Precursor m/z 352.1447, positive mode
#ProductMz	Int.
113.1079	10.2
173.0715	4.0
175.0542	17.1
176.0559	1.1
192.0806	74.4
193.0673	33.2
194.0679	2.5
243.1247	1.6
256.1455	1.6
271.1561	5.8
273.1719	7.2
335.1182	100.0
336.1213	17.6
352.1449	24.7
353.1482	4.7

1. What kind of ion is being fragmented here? [M+H]+
2. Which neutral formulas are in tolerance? C15H21N5O3S (+2.6 ppm), C15H21F4N3S (-5.1 ppm), C15H24ClF2N3S (+7.6 ppm); 66 CHNOPSFCl formulas within 10 ppm
3. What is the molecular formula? C15H21N5O3S
4. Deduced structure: C1CC(NS(N)(=O)=O)CCN1CCC(=O)Nc1cccc(C#N)c1
5. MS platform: Bruker timsTOF Pro 2
6. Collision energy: 20 eV
7. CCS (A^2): 190.6
